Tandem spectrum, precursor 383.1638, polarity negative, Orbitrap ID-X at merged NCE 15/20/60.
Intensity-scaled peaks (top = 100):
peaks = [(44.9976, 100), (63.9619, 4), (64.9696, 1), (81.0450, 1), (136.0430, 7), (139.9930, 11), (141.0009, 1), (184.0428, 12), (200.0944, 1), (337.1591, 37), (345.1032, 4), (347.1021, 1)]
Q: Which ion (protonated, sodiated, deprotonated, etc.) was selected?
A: [M+HCOO]-
Q: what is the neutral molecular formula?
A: C17H26N2O3S
Q: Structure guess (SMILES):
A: CCN(CC)S(=O)(=O)c1ccc(C(=O)NC2CCCCC2)cc1
